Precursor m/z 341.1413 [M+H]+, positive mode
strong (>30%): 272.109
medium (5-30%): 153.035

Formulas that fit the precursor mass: C18H17FN4O2 (+1.4 ppm), C13H17F5N4O (+5.2 ppm), C19H26Cl2O (-6.0 ppm), C13H24O10 (-8.6 ppm); 60 CHNOPSFCl formulas within 10 ppm. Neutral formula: C18H17FN4O2. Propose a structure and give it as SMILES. COc1ccc(F)cc1C(=O)NC(Cn1cncn1)c1ccccc1. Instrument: Bruker timsTOF Pro 2. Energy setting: 20 eV. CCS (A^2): 182.3.
